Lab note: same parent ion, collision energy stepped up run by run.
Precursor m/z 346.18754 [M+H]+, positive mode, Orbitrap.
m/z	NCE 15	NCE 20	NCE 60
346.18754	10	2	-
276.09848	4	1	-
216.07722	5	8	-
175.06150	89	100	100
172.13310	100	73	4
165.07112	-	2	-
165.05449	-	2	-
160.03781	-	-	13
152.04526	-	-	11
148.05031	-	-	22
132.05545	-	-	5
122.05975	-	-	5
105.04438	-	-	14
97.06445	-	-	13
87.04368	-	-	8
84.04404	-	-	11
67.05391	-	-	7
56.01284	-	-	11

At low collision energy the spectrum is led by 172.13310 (C9H18NO2+); at high energy, 175.06150 (C8H7N4O+) takes over.
Which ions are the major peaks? 175.06150 C8H7N4O+; 172.13310 C9H18NO2+; 160.03781 C7H4N4O+; 97.06445 C6H9O+; 84.04404 C4H6NO+; 56.01284 C2H2NO+
Formula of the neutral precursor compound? C17H23N5O3
Tentative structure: Cc1cc2nccc(NC(=O)N3CC(C)OC4(CCOCC4)C3)n2n1
